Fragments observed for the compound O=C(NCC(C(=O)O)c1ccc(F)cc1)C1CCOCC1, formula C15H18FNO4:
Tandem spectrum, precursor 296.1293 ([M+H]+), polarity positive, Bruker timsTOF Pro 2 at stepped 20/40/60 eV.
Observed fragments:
strong (>30%): 85.065 [C5H9O+] 113.060 [C6H9O2+] 138.072 [C8H9FN+] 166.067 [C9H9FNO+] 184.077 [C9H11FNO2+] 250.124 [C14H17FNO2+] 278.119 [C15H17FNO3+] 296.129 [C15H19FNO4+]
